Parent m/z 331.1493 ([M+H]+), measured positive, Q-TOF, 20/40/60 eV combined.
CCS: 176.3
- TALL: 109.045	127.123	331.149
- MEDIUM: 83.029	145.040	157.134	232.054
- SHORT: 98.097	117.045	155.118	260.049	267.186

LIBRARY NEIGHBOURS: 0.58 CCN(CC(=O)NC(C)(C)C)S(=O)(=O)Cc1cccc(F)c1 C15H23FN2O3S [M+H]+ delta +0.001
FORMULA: C15H23FN2O3S
FRAGMENTS: 157.134 C8H17N2O+, 127.123 C7H15N2+, 109.045 C7H6F+, 98.097 C6H12N+
RDBE: 5
GROUPS: alcohol, tertiary amine, sulfonamide, benzene ring, piperazine, aryl fluoride
SMILES: CCC(CO)N1CCN(S(=O)(=O)Cc2cccc(F)c2)CC1
